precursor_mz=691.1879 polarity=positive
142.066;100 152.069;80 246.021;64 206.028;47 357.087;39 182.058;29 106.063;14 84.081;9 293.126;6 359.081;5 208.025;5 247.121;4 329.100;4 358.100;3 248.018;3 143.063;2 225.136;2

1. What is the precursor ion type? [2M+Na]+
2. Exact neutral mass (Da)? 334.0987
3. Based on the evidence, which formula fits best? C16H18N2O4S
4. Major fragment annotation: 152.069 C6H11NNaO2+, 142.066 C5H13NNaS+, 106.063 C5H9NNa+, 84.081 C5H10N+
5. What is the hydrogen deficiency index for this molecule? 9
6. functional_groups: carboxylic acid; sulfonamide; benzene ring; pyridine; pyrrolidine
7. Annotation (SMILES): c1ccc2cccc(CS(=O)(=O)N3CCCC3(C)C(=O)O)c2n1
8. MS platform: Bruker timsTOF Pro 2
9. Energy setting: 60 eV
10. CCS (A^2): 248.2
